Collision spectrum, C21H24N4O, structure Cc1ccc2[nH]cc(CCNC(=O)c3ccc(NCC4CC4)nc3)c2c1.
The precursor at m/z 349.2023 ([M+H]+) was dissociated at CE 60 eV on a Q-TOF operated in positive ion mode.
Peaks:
78.0339[178] (C5H4N+)
93.0446[373] (C5H5N2+)
106.0527[198] (C6H6N2+)
121.0398[999] (C6H5N2O+)
133.0399[240] (C7H5N2O+)
143.0732[694] (C10H9N+)
148.0992[186] (C9H12N2+)
158.0959[325] (C11H12N+)
Ion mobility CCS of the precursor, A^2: 186.8
